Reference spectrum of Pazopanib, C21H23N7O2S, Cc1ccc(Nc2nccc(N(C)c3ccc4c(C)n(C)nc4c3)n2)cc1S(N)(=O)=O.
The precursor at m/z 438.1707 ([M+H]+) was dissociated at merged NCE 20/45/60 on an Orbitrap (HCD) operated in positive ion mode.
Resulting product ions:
'357.1822' '100'; '438.1711' '56'; '341.1508' '10'; '342.1587' '10'; '327.1353' '9'; '328.1557' '9'; '56.0492' '7'; '184.0866' '7'; '302.1404' '4'; '301.1328' '4'; '174.1022' '3'; '198.1024' '3'; '316.1555' '3'; '326.1397' '3'; '210.1022' '3'; '159.0911' '3'
